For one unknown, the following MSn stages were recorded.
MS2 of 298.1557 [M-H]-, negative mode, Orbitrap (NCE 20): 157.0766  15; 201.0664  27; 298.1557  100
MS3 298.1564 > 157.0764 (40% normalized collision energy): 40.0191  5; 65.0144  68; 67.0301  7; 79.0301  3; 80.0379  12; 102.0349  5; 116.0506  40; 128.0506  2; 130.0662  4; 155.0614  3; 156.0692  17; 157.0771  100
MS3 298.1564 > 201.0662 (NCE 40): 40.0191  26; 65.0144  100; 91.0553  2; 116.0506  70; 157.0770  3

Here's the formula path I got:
C17H20N3O2- -(C7H11NO2)-> C10H9N2-
Based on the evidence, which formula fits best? C17H21N3O2
Proposed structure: CCC1CN(C(=O)c2cc(Cc3ccccc3)[nH]n2)CCO1
